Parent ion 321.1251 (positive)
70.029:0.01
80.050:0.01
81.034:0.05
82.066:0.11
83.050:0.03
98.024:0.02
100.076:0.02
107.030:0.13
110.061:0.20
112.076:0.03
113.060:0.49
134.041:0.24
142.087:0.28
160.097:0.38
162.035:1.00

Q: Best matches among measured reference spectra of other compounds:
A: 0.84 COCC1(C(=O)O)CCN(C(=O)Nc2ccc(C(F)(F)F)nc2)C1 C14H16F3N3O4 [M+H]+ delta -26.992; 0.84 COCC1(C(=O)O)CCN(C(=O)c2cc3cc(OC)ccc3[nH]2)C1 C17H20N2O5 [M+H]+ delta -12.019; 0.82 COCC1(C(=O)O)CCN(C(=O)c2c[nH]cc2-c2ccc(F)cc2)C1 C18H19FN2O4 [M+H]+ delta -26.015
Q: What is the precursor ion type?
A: [M+H]+
Q: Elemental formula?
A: C16H17FN2O4
Q: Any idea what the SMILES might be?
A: c12ccc(F)cc1cc(C(=O)N1CCC(O)(C(=O)OC)CC1)[nH]2
Q: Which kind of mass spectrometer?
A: Bruker timsTOF Pro 2
Q: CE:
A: 40 eV
Q: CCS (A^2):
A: 177.0
